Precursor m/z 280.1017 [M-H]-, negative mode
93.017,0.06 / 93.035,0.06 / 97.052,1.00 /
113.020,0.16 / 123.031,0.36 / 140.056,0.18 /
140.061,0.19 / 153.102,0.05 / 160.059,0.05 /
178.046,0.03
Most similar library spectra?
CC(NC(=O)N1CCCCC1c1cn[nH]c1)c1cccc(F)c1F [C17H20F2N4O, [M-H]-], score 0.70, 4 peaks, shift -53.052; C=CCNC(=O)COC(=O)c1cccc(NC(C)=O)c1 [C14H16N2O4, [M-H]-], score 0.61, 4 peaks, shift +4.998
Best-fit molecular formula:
C12H13F2N5O
Structure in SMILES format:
CC(c1ccc(F)c(F)c1)n1cc(CNC(N)=O)nn1
MS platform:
Bruker timsTOF Pro 2
CE:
stepped 20/40/60 eV
CCS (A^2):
159.2
